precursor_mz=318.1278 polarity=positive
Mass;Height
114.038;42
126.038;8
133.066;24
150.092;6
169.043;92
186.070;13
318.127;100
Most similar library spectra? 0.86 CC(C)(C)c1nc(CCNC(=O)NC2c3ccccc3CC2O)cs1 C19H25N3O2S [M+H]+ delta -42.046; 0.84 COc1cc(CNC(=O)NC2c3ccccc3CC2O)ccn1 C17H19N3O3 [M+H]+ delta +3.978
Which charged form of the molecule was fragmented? [M+H]+
Which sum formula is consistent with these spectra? C16H19N3O2S
Annotated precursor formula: C16H20N3O2S+
Key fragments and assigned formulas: 169.043 C7H9N2OS+, 133.066 C9H9O+, 114.038 C5H8NS+
Notes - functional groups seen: alcohol; urea; benzene ring; thiazole
Which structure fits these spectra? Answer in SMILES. Cc1nc(C)c(CNC(=O)NC2c3ccccc3CC2O)s1
Putative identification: 3-[(2,4-dimethyl-1,3-thiazol-5-yl)methyl]-1-[(1S,2R)-2-hydroxy-2,3-dihydro-1H-inden-1-yl]urea
Instrument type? Bruker timsTOF Pro 2
Collision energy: 20 eV
Collision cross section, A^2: 180.0
